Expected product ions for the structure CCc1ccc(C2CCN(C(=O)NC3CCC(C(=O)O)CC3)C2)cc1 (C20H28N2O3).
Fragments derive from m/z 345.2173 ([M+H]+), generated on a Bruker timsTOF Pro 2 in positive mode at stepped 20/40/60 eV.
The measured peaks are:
strong (>30%): 117.071 [C9H9+] 131.086 [C10H11+] 133.066 159.118 [C12H15+] 202.124 [C13H16NO+] 345.218 [C20H29N2O3+]
medium (5-30%): 91.055 [C7H7+] 105.071 [C8H9+] 115.055 [C9H7+] 119.086 [C9H11+] 126.092 [C7H12NO+] 129.071 [C10H9+] 130.078 [C10H10+] 174.129 [C12H16N+] 176.144 [C12H18N+]
weak (<5%): 79.055 [C6H7+] 81.071 [C6H9+] 116.063 [C9H8+] 219.150 [C13H19N2O+]
Ion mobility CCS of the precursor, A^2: 193.0
